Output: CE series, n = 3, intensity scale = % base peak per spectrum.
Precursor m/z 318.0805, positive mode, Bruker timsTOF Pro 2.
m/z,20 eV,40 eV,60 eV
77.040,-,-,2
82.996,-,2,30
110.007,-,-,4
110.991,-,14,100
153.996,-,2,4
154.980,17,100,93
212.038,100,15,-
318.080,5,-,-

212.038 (C9H10NO3S+) rules the low-energy spectrum, and 110.991 (C5H3OS+) rules the high-energy one.
Adduct: [M+H]+
Fragments: 212.038 C9H10NO3S+; 154.980 C6H3O3S+; 110.991 C5H3OS+; 82.996 C4H3S+
Formula: C16H15NO4S
Smiles: CC1COc2ccccc2CN1C(=O)c1ccc(C(=O)O)s1
